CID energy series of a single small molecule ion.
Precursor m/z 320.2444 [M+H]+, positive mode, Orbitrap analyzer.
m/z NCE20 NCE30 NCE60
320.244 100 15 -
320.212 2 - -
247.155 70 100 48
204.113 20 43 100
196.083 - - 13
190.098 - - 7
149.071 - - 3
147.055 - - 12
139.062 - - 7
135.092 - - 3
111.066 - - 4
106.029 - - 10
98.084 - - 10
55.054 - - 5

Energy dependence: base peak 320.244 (C17H30N5O+) at low CE -> 204.113 (C11H14N3O+) at high CE.
Exercise: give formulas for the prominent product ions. 247.155 C13H19N4O+; 204.113 C11H14N3O+; 147.055 C8H7N2O+; 106.029 C6H4NO+; 98.084 C5H10N2+
Suggest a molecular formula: C17H29N5O
Which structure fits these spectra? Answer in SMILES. CCN(CC)CCNC(=O)c1ccc(N2CCN(C)CC2)nc1
